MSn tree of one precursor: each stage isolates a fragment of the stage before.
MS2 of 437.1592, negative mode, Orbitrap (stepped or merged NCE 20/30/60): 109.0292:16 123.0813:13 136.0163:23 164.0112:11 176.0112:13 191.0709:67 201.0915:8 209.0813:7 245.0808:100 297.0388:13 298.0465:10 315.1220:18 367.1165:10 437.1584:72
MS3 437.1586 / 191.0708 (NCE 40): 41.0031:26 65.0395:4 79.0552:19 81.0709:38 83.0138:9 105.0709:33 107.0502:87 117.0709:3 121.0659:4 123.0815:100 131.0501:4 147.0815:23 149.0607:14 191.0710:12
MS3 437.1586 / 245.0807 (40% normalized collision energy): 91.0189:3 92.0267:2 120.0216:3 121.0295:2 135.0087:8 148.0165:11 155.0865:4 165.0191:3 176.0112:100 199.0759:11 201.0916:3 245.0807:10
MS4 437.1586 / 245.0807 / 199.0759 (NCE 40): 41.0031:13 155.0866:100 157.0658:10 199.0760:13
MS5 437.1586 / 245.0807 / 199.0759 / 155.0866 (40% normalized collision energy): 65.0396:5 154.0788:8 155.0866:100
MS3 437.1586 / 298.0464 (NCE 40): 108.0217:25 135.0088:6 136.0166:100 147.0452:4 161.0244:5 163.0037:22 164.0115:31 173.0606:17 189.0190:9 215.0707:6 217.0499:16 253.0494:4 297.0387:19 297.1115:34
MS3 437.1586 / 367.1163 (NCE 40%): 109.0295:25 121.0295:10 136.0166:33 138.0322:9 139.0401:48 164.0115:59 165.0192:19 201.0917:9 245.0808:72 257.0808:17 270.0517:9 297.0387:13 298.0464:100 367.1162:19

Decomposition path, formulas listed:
C25H25O7-, minus C11H12O3 gives C14H13O4-, minus CH2O2 gives C13H11O2-, minus CO2 gives C12H11-
C25H25O7-, minus C9H15O gives C16H10O6-
C25H25O7-, minus C4H6O gives C21H19O6-
Note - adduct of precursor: [M-H]-
Write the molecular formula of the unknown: C25H26O7
Report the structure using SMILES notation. C=C(C)C(O)Cc1c(O)cc(O)c2c(=O)c(CC=C(C)C)c(-c3ccc(O)cc3O)oc12
